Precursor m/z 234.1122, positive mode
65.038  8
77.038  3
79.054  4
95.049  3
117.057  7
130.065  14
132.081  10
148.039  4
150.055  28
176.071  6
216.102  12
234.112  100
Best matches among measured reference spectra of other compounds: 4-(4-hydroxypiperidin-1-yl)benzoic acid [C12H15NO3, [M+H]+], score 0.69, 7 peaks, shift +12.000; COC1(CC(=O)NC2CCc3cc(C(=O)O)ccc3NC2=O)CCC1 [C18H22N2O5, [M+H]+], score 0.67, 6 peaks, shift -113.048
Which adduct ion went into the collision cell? [M+H]+
Q: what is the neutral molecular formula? C13H15NO3
Molecular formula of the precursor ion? C13H16NO3+
Product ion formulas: 216.102 C13H14NO2+, 150.055 C8H8NO2+, 130.065 C9H8N+
Motif-indicating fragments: 77.038 = phenyl
Can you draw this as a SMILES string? O=C(O)c1ccc(N2CC3CCC(C2)O3)cc1
MS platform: Orbitrap ID-X, MSn scans merged into one pseudo-MS2
CE: stepped or merged NCE 15/20/40/45/60
